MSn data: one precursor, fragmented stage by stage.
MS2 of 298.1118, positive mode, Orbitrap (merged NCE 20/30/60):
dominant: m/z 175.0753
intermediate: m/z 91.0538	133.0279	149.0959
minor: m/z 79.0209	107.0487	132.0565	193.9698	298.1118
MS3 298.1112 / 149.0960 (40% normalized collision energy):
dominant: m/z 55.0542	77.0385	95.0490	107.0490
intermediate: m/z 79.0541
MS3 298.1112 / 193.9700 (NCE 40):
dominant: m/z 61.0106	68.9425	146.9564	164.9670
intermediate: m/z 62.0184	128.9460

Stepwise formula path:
C14H20NO4S+, minus C4H7NO3S gives C10H13O+
1. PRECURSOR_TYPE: [M+H]+
2. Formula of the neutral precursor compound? C14H19NO4S
3. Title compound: 3,3-dimethyl-N-(propane-2-sulfonyl)-2,3-dihydro-1-benzofuran-5-carboxamide
4. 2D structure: CC(C)S(=O)(=O)NC(=O)c1ccc2c(c1)C(C)(C)CO2
